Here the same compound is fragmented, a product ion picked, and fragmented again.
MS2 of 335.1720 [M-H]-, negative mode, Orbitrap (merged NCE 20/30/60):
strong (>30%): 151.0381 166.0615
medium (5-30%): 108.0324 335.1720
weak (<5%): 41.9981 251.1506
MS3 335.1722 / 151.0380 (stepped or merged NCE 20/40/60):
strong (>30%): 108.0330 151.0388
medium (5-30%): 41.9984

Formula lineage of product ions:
C16H23N4O4-, minus C10H18NO2 gives C6H5N3O2-
- Identify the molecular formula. C16H24N4O4
- Proposed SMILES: COc1ncc(NC(=O)NC2CC(C)(C)OC2(C)C)cc1C(N)=O
